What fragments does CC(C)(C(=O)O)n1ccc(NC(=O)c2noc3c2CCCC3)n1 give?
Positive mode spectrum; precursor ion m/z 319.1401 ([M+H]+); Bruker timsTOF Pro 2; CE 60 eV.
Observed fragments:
[77.038:289]; [79.054:138]; [82.040:148]; [94.040:132]; [110.035:999]; [150.056:560]; [150.067:174]; [215.093:151]
CCS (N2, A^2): 177.7
